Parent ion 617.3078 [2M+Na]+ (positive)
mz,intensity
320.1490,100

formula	C16H19N5O
rdbe	10
instrument	Bruker timsTOF Pro 2
collision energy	20 eV
ccs	229.1
